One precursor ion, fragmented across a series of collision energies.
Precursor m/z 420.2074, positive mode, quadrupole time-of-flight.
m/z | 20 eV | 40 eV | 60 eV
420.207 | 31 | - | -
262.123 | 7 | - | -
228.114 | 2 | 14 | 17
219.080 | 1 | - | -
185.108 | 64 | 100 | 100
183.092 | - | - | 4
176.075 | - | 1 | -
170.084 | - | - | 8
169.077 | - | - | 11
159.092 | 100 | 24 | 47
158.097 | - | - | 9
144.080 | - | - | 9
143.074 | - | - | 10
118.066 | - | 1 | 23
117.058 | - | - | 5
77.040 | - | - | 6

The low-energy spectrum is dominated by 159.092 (C10H11N2+), the high-energy spectrum by 185.108 (C12H13N2+).
{"adduct": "[M+H]+", "fragments": "228.114 C13H14N3O+, 185.108 C12H13N2+, 169.077 C11H9N2+, 159.092 C10H11N2+", "formula": "C20H29N5O3S", "name": "1-[1-(ethanesulfonyl)piperidin-4-yl]-3-[1-(5-methyl-1-phenyl-1H-pyrazol-4-yl)ethyl]urea", "smiles": "CCS(=O)(=O)N1CCC(NC(=O)NC(C)c2cnn(-c3ccccc3)c2C)CC1"}
